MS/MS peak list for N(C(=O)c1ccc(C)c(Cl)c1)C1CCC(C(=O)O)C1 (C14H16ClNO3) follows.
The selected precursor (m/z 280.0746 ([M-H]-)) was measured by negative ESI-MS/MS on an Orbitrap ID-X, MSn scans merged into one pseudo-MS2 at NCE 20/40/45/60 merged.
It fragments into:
+ (up to 5%): [111.0447,168.0215,125.0160]
++ (5 to 30%): [41.9982]
+++ (over 30%): [280.0738]
